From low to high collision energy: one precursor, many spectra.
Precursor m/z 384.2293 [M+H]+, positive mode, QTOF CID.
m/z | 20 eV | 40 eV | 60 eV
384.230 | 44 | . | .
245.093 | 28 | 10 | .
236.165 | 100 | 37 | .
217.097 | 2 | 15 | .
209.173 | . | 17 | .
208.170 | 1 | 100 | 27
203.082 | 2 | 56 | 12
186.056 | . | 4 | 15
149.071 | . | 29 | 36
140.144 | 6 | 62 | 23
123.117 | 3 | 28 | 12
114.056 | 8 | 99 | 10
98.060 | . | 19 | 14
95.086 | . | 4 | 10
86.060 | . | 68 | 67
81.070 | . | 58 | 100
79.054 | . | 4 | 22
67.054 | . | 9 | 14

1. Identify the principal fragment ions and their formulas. 245.093 C13H13N2O3+, 217.097 C12H13N2O2+, 208.170 C13H22NO+, 203.082 C11H11N2O2+, 186.056 C11H8NO2+, 149.071 C8H9N2O+, 140.144 C9H18N+, 123.117 C9H15+
2. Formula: C22H29N3O3
3. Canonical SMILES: COc1ccc(-c2noc(CCCC(=O)N3CCCC4CCCCC43)n2)cc1
